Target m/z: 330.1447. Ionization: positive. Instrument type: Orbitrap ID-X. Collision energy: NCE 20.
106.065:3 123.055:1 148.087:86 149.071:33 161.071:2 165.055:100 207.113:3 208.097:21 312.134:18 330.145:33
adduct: [M+H]+
neutral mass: 329.1376
candidate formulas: C17H19N3O4 (-0.4 ppm), C11H20N7O3P (+2.7 ppm), C10H16FN9O3 (+4.3 ppm); 24 CHNOPSFCl formulas within 5 ppm
formula: C17H19N3O4
fragments: 312.134 C17H18N3O3+, 208.097 C11H14NO3+, 165.055 C9H9O3+, 149.071 C8H9N2O+, 148.087 C8H10N3+
neutral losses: H2O (water) to 312.134
smiles: COc1cc(OC)cc(C(=O)NCCNC(=O)c2ccccn2)c1
